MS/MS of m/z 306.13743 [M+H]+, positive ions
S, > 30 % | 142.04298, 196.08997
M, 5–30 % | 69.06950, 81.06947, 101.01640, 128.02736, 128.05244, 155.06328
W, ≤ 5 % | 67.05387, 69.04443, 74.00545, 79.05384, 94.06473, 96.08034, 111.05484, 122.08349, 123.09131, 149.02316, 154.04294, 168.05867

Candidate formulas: C13H21ClFN3O2 (-1.6 ppm), C14H19N5OS (-2.9 ppm), C9H22F2N3O4P (-4.7 ppm); 14 CHNOPSFCl formulas within 5 ppm
Give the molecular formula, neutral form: C14H19N5OS
Elemental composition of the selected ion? C14H20N5OS+
Top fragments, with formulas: 196.08997 C9H14N3S+, 142.04298 C5H8N3S+, 128.02736 C4H6N3S+, 101.01640 C3H5N2S+, 69.06950 C5H9+
Best-matching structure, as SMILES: n1c(C)nsc1N1CCCC(COc2ncc(C)cn2)C1
Which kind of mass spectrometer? Orbitrap ID-X
Which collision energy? 60% (normalized)
